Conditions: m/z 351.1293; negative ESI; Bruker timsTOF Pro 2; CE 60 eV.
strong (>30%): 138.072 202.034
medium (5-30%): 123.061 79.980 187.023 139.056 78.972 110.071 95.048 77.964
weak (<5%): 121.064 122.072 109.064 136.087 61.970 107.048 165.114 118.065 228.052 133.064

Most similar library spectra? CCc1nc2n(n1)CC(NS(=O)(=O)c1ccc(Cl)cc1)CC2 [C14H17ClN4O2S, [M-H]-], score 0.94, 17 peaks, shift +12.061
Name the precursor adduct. [M-H]-
Which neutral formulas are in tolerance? C16H21FN4O2S (-1.0 ppm), C19H26ClO2P (+1.9 ppm), C11H24F3N2O5P (-2.6 ppm), C8H20ClF3N8O2 (+4.5 ppm); 77 CHNOPSFCl formulas within 10 ppm
What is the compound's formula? C16H21FN4O2S
Which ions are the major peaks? 187.023 C8H8FO2S-, 123.061 C8H8F-, 79.980 H2NO2S-
Enter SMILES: O=S(=O)(NC1CCc2nc(CC)nn2C1)c1cc(C)c(F)c(C)c1
